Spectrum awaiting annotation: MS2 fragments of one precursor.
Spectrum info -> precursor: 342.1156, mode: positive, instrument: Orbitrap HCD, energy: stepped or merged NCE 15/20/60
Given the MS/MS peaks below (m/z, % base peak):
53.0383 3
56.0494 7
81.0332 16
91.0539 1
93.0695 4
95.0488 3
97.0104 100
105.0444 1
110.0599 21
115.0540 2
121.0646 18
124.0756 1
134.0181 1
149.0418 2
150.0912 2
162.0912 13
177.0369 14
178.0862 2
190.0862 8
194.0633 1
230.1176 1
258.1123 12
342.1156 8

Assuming [M+H]+, what neutral mass results? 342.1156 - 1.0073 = 341.1083 Da.
The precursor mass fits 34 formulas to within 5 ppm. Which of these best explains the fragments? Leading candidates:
C9H17F2N7O3S +0.5 ppm, 99%
C19H19NO3S -0.7 ppm, 100%
C10H21FN5O3PS -1.0 ppm, 99%
C14H20ClN5OS +1.8 ppm, 95%
C16H20FNO4S -4.1 ppm, 100%
Rather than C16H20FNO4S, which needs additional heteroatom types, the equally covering C19H19NO3S is selected (-0.7 ppm, RDBE 11).
Main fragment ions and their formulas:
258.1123 C15H16NO3+, loss of C4H4S
177.0369 C10H9OS+, loss of C9H11NO2
162.0912 C10H12NO+, loss of C9H8O2S
121.0646 C8H9O+, loss of C11H11NO2S
110.0599 C6H8NO+, loss of C13H12O2S
97.0104 C5H5S+, loss of C14H15NO3
81.0332 C5H5O+, loss of C14H15NO2S
Correct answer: CC(Oc1ccccc1)C(=O)N(Cc1ccoc1)Cc1cccs1 with formula C19H19NO3S
